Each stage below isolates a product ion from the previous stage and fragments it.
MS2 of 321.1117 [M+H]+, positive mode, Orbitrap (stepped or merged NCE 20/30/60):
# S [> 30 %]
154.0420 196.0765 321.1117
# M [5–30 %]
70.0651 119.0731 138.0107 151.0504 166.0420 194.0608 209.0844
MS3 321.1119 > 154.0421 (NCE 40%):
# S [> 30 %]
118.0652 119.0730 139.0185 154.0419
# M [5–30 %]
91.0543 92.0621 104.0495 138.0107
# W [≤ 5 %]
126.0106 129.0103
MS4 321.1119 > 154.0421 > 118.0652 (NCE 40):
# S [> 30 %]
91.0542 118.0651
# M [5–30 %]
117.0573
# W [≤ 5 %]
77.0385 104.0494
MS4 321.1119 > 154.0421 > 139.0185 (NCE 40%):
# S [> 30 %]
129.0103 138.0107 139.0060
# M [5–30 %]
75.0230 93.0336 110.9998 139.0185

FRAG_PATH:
C15H18ClN4O2+ -(C7H9N3O2)-> C8H9ClN+ -(ClH)-> C8H8N+
C15H18ClN4O2+ -(C7H9N3O2)-> C8H9ClN+ -(CH3)-> C7H6ClN+
Q: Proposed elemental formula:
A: C15H17ClN4O2
Q: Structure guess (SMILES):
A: O=c1cc(CN2CCN(c3ccc(Cl)cc3)CC2)[nH]c(=O)[nH]1
